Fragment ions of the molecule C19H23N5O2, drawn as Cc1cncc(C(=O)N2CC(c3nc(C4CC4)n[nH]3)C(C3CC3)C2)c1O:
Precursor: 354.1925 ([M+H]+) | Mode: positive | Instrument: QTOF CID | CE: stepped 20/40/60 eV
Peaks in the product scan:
Low:
92.0499 [C6H6N+],108.0446 [C6H6NO+],110.0969 [C7H12N+],136.0875 [C7H10N3+],160.0877 [C9H10N3+],176.1189 [C10H14N3+],188.1197 [C11H14N3+],202.1346 [C12H16N3+]
Mid:
110.0717 [C5H8N3+],136.0400 [C7H6NO2+],148.0877 [C8H10N3+]
High:
190.1348 [C11H16N3+],219.1609 [C12H19N4+],354.1935 [C19H24N5O2+]
Ion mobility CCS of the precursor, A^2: 186.8
